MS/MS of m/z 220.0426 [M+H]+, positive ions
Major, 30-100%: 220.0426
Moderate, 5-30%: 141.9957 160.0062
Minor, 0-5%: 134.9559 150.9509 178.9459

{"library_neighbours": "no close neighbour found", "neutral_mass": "219.0354", "formula": "C11H9NO2S", "neutral_losses": "C6H6 (benzene) to 141.9957", "smiles": "O=C(O)c1cnc(Cc2ccccc2)s1", "instrument": "Orbitrap ID-X", "collision_energy": "20% (normalized)"}
